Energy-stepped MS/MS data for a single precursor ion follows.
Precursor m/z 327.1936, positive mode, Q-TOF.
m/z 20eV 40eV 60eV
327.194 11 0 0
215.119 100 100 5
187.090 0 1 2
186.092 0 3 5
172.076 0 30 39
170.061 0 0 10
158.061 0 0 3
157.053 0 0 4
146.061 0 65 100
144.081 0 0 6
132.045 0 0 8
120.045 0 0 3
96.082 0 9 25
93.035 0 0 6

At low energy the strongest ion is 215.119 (C13H15N2O+), but at high energy 146.061 (C9H8NO+) outgrows it.
Anyone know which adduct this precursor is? [M+H]+
Q: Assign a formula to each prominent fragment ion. 215.119 C13H15N2O+, 172.076 C11H10NO+, 170.061 C11H8NO+, 146.061 C9H8NO+, 96.082 C6H10N+
What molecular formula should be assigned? C17H22N6O
Connectivity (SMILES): CCCn1nnnc1CN1CCCC(c2nc3ccccc3o2)C1
